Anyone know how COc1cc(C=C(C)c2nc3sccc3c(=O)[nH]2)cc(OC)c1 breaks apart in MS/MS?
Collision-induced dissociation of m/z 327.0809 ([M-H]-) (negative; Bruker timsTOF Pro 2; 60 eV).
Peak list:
104.0501  528
128.0500  999
144.0451  179
145.0292  242
171.0324  434
172.0403  796
227.0278  639
229.0433  239
251.0292  278 [C14H7N2OS-]
252.0353  157 [C14H8N2OS-]
253.0073  197
253.0439  195 [C14H9N2OS-]
254.0157  255
255.0225  152
268.0314  168 [C14H8N2O2S-]
296.0259  305 [C15H8N2O3S-]
CCS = 187.3
